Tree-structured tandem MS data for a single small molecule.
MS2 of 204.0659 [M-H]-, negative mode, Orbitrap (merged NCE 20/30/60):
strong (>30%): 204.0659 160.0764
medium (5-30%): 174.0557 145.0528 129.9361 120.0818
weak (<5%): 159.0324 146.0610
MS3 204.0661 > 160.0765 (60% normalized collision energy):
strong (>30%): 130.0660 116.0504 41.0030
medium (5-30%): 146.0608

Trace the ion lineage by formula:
C11H10NO3- -(CO2)-> C10H10NO-
Formula	C11H11NO3
Smiles	OC(=O)c1ccc2c(c1)N(C)C(=O)CC2
